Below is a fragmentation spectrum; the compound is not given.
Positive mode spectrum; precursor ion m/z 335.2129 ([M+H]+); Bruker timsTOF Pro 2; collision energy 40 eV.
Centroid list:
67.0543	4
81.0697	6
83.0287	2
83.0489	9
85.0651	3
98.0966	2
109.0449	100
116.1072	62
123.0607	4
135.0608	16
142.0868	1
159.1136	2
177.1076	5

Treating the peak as [M+H]+ leaves a neutral of 335.2129 - 1.0073 = 334.2056 Da.
18 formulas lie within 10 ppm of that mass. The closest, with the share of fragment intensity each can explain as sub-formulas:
C19H27FN2O2 -0.1 ppm, 99%
C12H24F2N8O +4.5 ppm, 89%
C15H23FN8 +7.9 ppm, 63%
Second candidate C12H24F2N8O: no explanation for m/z 159.1136. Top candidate C19H27FN2O2: C7H15N2O2+.
We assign C19H27FN2O2, which fits the MS/MS peaks best (-0.1 ppm; RDBE = 7).
Formulas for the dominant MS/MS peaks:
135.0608 C9H8F+, loss of C10H20N2O2
116.1072 C6H14NO+, loss of C13H14FNO
109.0449 C7H6F+, loss of C12H22N2O2; fluorobenzyl
83.0489 C5H7O+, loss of C14H21FN2O
81.0697 C6H9+, loss of C13H19FN2O2
Fragments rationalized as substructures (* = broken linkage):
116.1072 *N(C)CC1CCOC1
109.0449 *C(*)c1ccccc1F
83.0489 *CC1CCOC1
81.0697 *C(*)C1CCCC1
So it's CN(CC1CCOC1)C(=O)NC(c1ccccc1F)C1CCCC1, which fits C19H27FN2O2.
